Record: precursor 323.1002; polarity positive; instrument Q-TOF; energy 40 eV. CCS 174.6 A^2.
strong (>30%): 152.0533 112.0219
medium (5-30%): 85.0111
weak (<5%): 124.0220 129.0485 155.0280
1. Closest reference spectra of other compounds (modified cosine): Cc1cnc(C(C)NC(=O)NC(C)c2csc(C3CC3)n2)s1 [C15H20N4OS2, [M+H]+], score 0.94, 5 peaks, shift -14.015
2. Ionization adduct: [M+H]+
3. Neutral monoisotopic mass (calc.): 322.0922
4. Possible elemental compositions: C14H10N8O2 (+0.8 ppm), C14H18N4OS2 (+2.2 ppm), C11H14ClF3N6 (+2.7 ppm), C8H14F4N4O5 (+9.0 ppm); 72 CHNOPSFCl formulas within 10 ppm
5. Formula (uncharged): C14H18N4OS2
6. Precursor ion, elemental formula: C14H19N4OS2+
7. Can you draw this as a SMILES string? Cc1cnc(CNC(=O)NC(C)c2csc(C3CC3)n2)s1
